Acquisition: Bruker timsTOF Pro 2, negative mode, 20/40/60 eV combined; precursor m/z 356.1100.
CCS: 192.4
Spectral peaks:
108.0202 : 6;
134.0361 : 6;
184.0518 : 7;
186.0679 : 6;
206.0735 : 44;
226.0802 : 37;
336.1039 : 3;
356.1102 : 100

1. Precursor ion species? [M-H]-
2. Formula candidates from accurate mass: C15H18ClF2N5O (+1.4 ppm), C16H24NO4PS (+2.5 ppm), C9H21FN7O3PS (+6.9 ppm); 81 CHNOPSFCl formulas within 10 ppm
3. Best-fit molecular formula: C15H18ClF2N5O
4. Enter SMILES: Cc1c(Cl)c(C(=O)Nc2cc(C3CCC(F)(F)CC3)n[nH]2)nn1C
